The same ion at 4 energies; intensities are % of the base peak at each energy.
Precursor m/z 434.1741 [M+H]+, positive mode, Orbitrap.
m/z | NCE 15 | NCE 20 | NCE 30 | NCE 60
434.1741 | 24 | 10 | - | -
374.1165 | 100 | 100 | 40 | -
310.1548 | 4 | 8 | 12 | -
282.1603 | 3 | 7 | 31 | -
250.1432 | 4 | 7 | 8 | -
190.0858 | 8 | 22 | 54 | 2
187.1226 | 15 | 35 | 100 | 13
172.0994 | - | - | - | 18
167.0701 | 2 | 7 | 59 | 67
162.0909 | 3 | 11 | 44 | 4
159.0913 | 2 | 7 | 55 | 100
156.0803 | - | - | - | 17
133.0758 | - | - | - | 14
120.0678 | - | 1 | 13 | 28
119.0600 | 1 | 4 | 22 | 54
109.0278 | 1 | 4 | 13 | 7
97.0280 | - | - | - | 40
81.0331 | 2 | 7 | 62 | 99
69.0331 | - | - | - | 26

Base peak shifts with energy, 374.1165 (C18H20N3O4S+) first, then 159.0913 (C10H11N2+) at the top of the ramp.
Q: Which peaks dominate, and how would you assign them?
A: 374.1165 C18H20N3O4S+, 310.1548 C18H20N3O2+, 282.1603 C17H20N3O+, 190.0858 C11H12NO2+, 187.1226 C12H15N2+, 172.0994 C11H12N2+, 167.0701 C9H11O3+, 162.0909 C10H12NO+
Q: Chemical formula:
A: C21H27N3O5S
Q: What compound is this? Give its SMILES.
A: CC(C)OCc1ccc(C(=O)N2CCC(N3c4ccccc4N(C)S3(=O)=O)CC2)o1
